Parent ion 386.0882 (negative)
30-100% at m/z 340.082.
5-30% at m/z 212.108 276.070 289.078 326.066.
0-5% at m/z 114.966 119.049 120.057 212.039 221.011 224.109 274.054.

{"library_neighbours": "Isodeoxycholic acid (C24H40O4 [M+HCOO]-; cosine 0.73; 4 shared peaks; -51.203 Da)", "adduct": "[M+HCOO]-", "formula": "C16H17F2NO3S", "neutral_losses": "CH2O2 (formic acid from the adduct) to 340.082", "rdbe": "8", "smiles": "C(C)(Nc1ccccc1)c1ccc(S(=O)(=O)C(F)F)c(OC)c1", "name": "N-[1-(4-difluoromethanesulfonyl-3-methoxyphenyl)ethyl]aniline", "instrument": "Bruker timsTOF Pro 2", "collision_energy": "20/40/60 eV combined", "ccs": "184.4"}
